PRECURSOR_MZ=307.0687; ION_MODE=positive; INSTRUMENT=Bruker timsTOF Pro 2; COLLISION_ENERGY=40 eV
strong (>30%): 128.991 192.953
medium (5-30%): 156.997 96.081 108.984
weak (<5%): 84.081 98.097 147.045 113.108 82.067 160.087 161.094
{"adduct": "[M+H]+", "formula": "C12H16ClFN2O2S", "smiles": "CN(C)CC1CN(S(=O)(=O)c2cc(F)cc(Cl)c2)C1"}
